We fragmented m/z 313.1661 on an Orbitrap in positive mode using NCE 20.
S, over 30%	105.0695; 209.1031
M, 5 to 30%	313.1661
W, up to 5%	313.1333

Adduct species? [M+H]+
Which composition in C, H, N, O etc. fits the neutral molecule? C17H20N4O2
MS2 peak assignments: 209.1031 C9H13N4O2+, 105.0695 C8H9+
If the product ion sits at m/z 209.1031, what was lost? C8H8
Give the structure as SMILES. CC(NC(=O)c1cc(N2CCOCC2)ncn1)c1ccccc1
